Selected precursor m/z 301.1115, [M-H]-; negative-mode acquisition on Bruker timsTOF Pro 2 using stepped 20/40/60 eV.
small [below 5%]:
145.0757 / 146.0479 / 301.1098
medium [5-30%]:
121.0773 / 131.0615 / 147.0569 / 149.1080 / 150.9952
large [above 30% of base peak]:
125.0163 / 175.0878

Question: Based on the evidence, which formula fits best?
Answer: C17H19ClN2O
Question: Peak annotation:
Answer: 175.0878 C10H11N2O-, 150.9952 C8H4ClO-, 147.0569 C8H7N2O-, 131.0615 C8H7N2-, 125.0163 C7H6Cl-
Question: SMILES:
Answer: CCNc1cc(C)ccc1NC(=O)Cc1ccc(Cl)cc1
